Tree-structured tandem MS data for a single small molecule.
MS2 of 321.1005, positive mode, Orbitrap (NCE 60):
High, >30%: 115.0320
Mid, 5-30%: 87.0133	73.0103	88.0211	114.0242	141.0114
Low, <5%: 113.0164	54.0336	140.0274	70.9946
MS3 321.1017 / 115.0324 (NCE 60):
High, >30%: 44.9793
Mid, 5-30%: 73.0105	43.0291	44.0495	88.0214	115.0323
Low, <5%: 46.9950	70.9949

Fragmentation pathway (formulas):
C14H17N4O3S+, minus C10H10N2O3 gives C4H7N2S+
Adduct:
[M+H]+
Neutral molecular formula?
C14H16N4O3S
Translate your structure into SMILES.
COc1cccc(C=NNC(=O)c2sc(N)nc2C)c1OC
